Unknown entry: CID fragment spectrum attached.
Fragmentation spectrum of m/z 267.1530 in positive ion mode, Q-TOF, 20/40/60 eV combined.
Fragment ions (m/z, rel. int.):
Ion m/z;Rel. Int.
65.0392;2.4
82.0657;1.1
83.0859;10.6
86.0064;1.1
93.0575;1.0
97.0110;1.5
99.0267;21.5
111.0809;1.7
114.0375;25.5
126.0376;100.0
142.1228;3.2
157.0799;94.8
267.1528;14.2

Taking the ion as [M+H]+, the neutral mass is 267.1530 - 1.0073 = 266.1457 Da.
formula_candidates=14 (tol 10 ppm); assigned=C14H22N2OS; error=+1.7 ppm; rdbe=5
Interpreting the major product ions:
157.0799 C7H13N2S+, loss of C7H10O
142.1228 C8H16NO+, loss of C6H7NS
126.0376 C6H8NS+, loss of C8H15NO
114.0375 C5H8NS+, loss of C9H15NO
83.0859 C6H11+, loss of C8H12N2OS
Cleaved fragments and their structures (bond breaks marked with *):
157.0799 *N(C)Cc1ncc(CC)s1
142.1228 *N(C)C(=O)CC1CCCC1
126.0376 *Cc1ncc(CC)s1
114.0375 *c1ncc(CC)s1
Note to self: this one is CCc1cnc(CN(C)C(=O)CC2CCCC2)s1, C14H22N2OS.
